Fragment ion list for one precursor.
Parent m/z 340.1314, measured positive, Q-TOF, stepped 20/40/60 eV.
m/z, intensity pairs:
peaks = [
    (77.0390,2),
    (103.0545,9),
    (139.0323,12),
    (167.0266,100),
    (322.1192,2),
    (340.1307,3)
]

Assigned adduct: [M+H]+. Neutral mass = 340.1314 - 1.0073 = 339.1241 Da.
Accurate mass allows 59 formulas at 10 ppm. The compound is C17H22ClNO4 (+1.1 ppm, 7 rings plus double bonds).
Sub-formulas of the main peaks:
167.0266 C9H8ClO+, loss of C8H15NO3
139.0323 C8H8Cl+, loss of C9H15NO4
103.0545 C8H7+, loss of C9H16ClNO4
Fragmentation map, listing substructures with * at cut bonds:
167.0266 *C(=O)c1cc(C)c(C)cc1Cl
139.0323 *c1cc(C)c(C)cc1Cl
103.0545 *c1cc(C)c(C)cc1*
Conclusion: 3-[1-(2-chloro-4,5-dimethylphenyl)-N-(oxan-4-yl)formamido]propanoic acid, C17H22ClNO4, O=C(c1cc(C)c(C)cc1Cl)N(CCC(=O)O)C1CCOCC1.
